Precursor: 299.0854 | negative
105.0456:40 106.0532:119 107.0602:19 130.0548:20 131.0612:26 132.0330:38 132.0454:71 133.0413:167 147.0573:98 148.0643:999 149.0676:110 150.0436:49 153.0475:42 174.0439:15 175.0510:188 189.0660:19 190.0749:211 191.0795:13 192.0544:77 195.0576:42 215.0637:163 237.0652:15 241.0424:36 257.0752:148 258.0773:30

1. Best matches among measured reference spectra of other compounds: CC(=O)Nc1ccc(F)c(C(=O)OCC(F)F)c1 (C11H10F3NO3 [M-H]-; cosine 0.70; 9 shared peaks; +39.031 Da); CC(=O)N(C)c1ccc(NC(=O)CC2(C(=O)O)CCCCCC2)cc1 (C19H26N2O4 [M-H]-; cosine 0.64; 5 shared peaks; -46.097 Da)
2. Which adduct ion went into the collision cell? [M-H]-
3. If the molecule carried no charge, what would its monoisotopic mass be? 300.0922
4. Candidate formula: C13H14F2N2O4
5. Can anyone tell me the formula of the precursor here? C13H13F2N2O4-
6. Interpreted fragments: 257.0752 C11H11F2N2O3-, 215.0637 C9H9F2N2O2-, 195.0576 C9H8FN2O2-, 192.0544 C9H8N2O3-, 190.0749 C10H10N2O2-, 175.0510 C9H7N2O2-, 148.0643 C8H8N2O-, 132.0454 C8H6NO-
7. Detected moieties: ester, amide, benzene ring
8. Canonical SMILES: CC(=O)Nc1cc(NC(C)=O)cc(C(=O)OCC(F)F)c1
9. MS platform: Bruker timsTOF Pro 2
10. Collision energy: 40 eV
11. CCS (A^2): 171.0
